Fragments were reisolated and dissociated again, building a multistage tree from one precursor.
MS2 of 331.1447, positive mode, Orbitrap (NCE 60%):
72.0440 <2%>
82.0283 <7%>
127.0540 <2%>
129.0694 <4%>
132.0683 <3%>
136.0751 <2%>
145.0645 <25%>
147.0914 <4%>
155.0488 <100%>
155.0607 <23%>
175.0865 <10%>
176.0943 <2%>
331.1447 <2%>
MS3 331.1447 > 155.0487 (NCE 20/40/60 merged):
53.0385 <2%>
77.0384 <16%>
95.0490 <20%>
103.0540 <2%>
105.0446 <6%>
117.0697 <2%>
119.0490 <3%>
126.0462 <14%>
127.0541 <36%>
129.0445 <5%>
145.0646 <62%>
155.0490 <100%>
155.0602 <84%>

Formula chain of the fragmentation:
C21H19N2O2+ -(C10H12N2O)-> C11H7O+
What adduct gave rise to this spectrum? [M+H]+. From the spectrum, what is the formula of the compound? C21H18N2O2. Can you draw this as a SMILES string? CN1C(=O)CCc2cc(NC(=O)c3cccc4ccccc34)ccc21.
